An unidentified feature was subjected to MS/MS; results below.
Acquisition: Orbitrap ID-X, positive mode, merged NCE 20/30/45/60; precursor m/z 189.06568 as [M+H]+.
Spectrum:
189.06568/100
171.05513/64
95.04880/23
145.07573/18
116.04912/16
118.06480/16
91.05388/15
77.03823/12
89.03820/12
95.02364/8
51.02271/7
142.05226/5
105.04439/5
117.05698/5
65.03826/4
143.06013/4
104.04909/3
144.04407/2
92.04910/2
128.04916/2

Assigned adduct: [M+H]+. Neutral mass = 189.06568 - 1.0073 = 188.0584 Da.
With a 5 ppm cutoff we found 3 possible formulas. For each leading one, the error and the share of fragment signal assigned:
C10H8N2O2 -0.9 ppm, 100%
C7H12ClF3 +2.3 ppm, 0%
C5H9ClN6 +3.6 ppm, 5%
C5H9ClN6 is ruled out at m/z 171.05513, a fragment that C10H8N2O2 explains as C10H7N2O+.
Fragment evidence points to C10H8N2O2; deviation -0.9 ppm, 8 rings plus double bonds.
Which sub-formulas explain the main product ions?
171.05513 C10H7N2O+, loss of water (H2O)
145.07573 C9H9N2+, loss of carbon dioxide (CO2)
143.06013 C9H7N2+, loss of formic acid (or H2O + CO) (CH2O2)
142.05226 C9H6N2+, loss of CH3O2
95.02364 C4H3N2O+, loss of C6H6O
77.03823 C6H5+, loss of C4H4N2O2; phenyl
Fragment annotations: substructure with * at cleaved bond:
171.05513 *C(=O)c1ccnn1-c1ccccc1
145.07573 *c1ccnn1-c1ccccc1
143.06013 *c1ccnn1-c1ccccc1
142.05226 *c1ccnn1-c1ccccc1
Record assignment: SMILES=O=C(O)c1ccnn1-c1ccccc1; formula=C10H8N2O2
Ontology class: Azoles
